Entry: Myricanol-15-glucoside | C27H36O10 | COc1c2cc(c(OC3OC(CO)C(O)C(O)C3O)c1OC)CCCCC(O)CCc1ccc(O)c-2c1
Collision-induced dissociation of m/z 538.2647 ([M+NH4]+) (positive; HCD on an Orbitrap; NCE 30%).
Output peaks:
83.049|10.3% C5H7O+
85.028|5.3% C4H5O2+
137.059|10.6%
139.075|5.4%
184.073|7.4%
199.075|15.3%
201.128|4.8%
239.070|5.3%
241.086|17.4%
253.087|6.2%
271.097|32.5%
281.154|6.2% C19H21O2+
309.149|52.5% C20H21O3+
341.175|100.0% C21H25O4+
359.185|7.1% C21H27O5+
